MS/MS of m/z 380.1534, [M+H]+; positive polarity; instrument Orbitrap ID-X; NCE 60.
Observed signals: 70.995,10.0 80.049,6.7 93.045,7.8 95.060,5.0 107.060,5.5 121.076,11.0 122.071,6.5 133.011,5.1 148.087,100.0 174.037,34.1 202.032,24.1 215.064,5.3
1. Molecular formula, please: C20H21N5OS
2. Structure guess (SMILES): Cc1ccc(N2CC(N(C)C(=O)c3sc(-c4ccccc4)nc3C)C2)nn1
